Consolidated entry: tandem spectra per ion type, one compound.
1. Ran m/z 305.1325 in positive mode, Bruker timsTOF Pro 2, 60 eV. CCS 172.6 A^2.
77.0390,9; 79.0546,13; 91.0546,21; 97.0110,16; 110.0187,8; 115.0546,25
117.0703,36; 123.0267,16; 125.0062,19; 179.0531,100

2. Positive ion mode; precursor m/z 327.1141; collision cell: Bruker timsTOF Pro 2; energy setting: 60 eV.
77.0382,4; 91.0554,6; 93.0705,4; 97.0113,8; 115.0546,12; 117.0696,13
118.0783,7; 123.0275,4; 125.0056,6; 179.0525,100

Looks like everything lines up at 304.1252 from 305.1325 as [M+H]+; 304.1249 from 327.1141 as [M+Na]+ neutral.
Formula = C16H20N2O2S
Fragments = from the [M+H]+ precursor, 179.0531 C10H11OS+, 125.0062 C6H5OS+, 123.0267 C7H7S+, 110.0187 C6H6S+, 97.0110 C5H5S+
Smiles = Cc1cc(CN(C)C(=O)c2cc3c(s2)CCCCC3)no1
